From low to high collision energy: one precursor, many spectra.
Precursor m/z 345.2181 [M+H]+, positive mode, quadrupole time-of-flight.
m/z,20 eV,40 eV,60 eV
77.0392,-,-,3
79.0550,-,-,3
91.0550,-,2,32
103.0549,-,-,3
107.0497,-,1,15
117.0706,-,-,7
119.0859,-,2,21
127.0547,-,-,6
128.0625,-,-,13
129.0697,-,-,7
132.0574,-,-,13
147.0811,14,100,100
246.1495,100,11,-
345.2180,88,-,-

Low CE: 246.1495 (C15H20NO2+) most intense. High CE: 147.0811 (C10H11O+) most intense.
- Annotate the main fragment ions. 246.1495 C15H20NO2+; 147.0811 C10H11O+; 132.0574 C9H8O+; 128.0625 C10H8+; 119.0859 C9H11+; 107.0497 C7H7O+; 91.0550 C7H7+
- What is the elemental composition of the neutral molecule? C20H28N2O3
- Give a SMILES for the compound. COC1CC(C(=O)N2CCCC2)N(CCc2ccc3c(c2)CCO3)C1
